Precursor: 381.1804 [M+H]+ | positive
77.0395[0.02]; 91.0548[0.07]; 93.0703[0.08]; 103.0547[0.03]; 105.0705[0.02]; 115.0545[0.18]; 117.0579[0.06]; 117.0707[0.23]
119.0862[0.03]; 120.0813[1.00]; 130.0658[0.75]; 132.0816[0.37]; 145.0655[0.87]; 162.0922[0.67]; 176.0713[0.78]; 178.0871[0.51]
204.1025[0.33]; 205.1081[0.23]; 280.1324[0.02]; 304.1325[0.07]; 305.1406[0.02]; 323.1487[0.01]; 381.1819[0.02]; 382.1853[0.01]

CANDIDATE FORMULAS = C22H24N2O4 (-1.3 ppm), C12H26Cl2N10 (+3.2 ppm), C17H24N4O6 (+9.3 ppm); 82 CHNOPSFCl formulas within 10 ppm
FORMULA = C22H24N2O4
PRECURSOR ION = C22H25N2O4+
DIAGNOSTIC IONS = 120.0813 = phenylalanine immonium, 91.0548 = benzyl/tropylium
SMILES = CC(=O)NC(CC(=O)N1Cc2ccccc2CC1C(=O)O)c1ccc(C)cc1
INSTRUMENT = Bruker timsTOF Pro 2
COLLISION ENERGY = stepped 20/40/60 eV
CCS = 194.2
